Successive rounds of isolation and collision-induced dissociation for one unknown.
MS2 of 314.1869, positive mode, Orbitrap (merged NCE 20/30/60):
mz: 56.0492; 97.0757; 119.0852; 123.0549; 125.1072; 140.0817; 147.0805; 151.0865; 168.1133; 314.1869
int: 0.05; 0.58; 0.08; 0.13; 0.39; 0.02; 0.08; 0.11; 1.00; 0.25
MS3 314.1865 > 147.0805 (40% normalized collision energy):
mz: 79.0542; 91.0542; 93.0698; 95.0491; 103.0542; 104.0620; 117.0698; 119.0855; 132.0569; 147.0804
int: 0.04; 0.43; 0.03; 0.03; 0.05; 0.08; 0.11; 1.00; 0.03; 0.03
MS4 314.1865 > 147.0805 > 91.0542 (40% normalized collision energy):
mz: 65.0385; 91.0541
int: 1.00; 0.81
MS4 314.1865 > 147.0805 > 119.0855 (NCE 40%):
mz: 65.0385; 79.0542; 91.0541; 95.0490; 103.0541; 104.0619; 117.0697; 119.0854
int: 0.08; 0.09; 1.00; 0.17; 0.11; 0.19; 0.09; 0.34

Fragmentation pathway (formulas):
C18H24N3O2+ -(C8H13N3O)-> C10H11O+ -(C3H4O)-> C7H7+
C18H24N3O2+ -(C8H13N3O)-> C10H11O+ -(CO)-> C9H11+
1. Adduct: [M+H]+
2. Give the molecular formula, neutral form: C18H23N3O2
3. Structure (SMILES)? CCn1nc(C)c(C(=O)NC2COc3c2ccc(C)c3C)c1C
